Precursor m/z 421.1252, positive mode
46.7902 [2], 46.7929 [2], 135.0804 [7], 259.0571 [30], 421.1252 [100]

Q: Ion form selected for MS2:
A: [M+H]+
Q: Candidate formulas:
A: C20H24N2O4S2 (+0.4 ppm), C13H22ClN8O4P (-2.6 ppm), C10H26Cl2N10S2 (+4.5 ppm); 115 CHNOPSFCl formulas within 5 ppm
Q: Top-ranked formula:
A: C20H24N2O4S2
Q: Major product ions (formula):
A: 259.0571 C10H15N2O2S2+, 135.0804 C9H11O+
Q: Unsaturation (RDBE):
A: 10
Q: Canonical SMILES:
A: CCOc1ccc(CC(=O)N2CC3CC2CC3NS(=O)(=O)c2cccs2)cc1
Q: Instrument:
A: Orbitrap ID-X
Q: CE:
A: 20% (normalized)
